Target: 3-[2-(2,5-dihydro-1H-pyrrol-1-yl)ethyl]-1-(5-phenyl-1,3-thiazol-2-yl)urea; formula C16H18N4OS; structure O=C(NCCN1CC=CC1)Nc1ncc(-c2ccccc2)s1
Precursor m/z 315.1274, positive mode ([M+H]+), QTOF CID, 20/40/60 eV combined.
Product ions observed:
91.0545	22
96.0808	16
113.1078	14
135.0266	22
139.0869	100
177.0486	74
203.0276	74
315.1265	8
Collision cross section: 177.8
